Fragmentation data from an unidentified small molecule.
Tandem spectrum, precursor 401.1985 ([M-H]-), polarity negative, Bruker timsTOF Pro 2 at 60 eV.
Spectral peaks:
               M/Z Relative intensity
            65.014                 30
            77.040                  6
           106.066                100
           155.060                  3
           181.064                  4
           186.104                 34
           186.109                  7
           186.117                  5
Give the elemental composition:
C24H26N4O2
Canonical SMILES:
Cc1ccc(-n2nc(C)cc2NC(=O)C(=O)NC(c2ccccc2)C2CCC2)cc1
Compound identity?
N'-[cyclobutyl(phenyl)methyl]-N-[3-methyl-1-(4-methylphenyl)-1H-pyrazol-5-yl]ethanediamide
